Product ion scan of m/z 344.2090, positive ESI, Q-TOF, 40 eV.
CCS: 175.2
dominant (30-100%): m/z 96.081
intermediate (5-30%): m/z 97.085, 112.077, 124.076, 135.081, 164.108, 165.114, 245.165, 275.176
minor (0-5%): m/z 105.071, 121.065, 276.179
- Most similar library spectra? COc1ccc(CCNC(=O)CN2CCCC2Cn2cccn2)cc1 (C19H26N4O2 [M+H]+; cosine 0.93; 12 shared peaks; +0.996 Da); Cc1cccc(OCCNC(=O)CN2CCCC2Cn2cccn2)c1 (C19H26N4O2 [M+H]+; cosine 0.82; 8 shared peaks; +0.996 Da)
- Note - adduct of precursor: [M+H]+
- What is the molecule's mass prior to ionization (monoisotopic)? 343.2008
- Formulas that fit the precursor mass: C13H28F3N5S (-0.1 ppm), C18H25N5O2 (+2.6 ppm), C17H30ClN3O2 (-2.7 ppm), C16H24F3N5 (+9.7 ppm); 28 CHNOPSFCl formulas within 10 ppm
- Suggest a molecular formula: C18H25N5O2
- Substructures: amide, methoxy, tertiary amine, benzene ring, pyrrolidine
- Best-matching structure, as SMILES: C1CCC(Cn2cncn2)N1CC(=O)NCCc1ccc(OC)cc1
